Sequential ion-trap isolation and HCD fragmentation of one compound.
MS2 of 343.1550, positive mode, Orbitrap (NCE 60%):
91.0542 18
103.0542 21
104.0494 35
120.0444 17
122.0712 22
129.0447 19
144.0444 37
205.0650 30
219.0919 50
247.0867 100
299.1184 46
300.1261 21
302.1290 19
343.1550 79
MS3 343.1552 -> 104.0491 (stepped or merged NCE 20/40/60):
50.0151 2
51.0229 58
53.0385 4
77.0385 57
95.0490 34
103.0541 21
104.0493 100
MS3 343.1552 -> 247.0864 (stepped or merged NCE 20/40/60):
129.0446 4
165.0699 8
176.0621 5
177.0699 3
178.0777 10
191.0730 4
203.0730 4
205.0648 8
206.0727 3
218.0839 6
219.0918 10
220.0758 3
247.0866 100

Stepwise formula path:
C21H19N4O+ -(C5H8N2)-> C16H11N2O+
What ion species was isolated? [M+H]+. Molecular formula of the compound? C21H18N4O. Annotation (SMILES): Cc1cc(C)n(-c2nc(-c3ccccc3)cc(-c3ccccc3O)n2)n1.
